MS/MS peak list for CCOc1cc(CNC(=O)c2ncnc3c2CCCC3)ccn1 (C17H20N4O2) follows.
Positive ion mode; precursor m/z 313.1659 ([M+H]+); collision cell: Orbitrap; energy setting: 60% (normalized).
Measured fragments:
- over 30%: 79.0542,80.0495 [C5H6N+],133.0761 [C8H9N2+]
- 5 to 30%: 106.0652 [C7H8N+],108.0444 [C6H6NO+],124.0632 [C6H8N2O+],151.0503 [C7H7N2O2+],179.0818 [C9H11N2O2+]
